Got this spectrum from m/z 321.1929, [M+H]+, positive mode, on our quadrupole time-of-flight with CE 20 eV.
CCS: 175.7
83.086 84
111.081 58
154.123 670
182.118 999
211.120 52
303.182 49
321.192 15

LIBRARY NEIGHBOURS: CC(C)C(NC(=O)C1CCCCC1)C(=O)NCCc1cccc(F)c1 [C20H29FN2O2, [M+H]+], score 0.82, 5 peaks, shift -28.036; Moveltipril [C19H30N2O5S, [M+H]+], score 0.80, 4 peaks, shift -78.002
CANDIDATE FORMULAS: C16H24N4O3 (+2.4 ppm), C15H29ClN2O3 (-3.3 ppm), C11H24F4N4O2 (+6.5 ppm), C9H21FN10O2 (+7.3 ppm), C11H22F2N8O (-8.9 ppm); 18 CHNOPSFCl formulas within 10 ppm
FORMULA: C16H24N4O3
FRAGMENTS: 211.120 C9H15N4O2+, 182.118 C10H16NO2+, 154.123 C9H16NO+, 111.081 C7H11O+, 83.086 C6H11+
GROUPS: amide
SMILES: CC(NC(=O)C1CCCCC1)C(=O)NCc1nc(C2CC2)no1
NAME: 2-(cyclohexylformamido)-N-[(3-cyclopropyl-1,2,4-oxadiazol-5-yl)methyl]propanamide
